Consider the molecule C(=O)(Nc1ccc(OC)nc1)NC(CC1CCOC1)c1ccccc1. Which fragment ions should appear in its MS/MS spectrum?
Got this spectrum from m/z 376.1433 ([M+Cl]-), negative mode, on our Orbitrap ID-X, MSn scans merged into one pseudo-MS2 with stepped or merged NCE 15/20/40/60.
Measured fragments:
x: [376.143,108.033,123.056,340.166]
relInt: [1.000,0.426,0.387,0.226]
label: [null,null,"C6H7N2O-","C19H22N3O3-"]
